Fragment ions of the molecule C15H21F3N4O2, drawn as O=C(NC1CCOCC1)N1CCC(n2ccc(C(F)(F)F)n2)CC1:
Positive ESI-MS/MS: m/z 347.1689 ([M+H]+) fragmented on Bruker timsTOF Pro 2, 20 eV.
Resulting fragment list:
220.1063   100 | 246.0855   80 | 347.1699   76 | 84.0809   6 | 263.1118   3
